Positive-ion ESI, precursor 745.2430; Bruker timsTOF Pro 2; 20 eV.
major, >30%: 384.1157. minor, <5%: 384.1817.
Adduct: [2M+Na]+
Formula: C18H20FN3O2S
